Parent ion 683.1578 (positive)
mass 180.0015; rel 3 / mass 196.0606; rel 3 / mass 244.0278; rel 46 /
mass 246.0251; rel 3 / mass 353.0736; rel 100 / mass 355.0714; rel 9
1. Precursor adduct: [2M+Na]+
2. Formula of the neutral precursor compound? C17H15FN2O2S
3. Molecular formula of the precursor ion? C34H30F2N4NaO4S2+
4. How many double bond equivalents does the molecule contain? 11
5. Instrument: Bruker timsTOF Pro 2
6. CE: stepped 20/40/60 eV
7. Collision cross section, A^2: 242.5
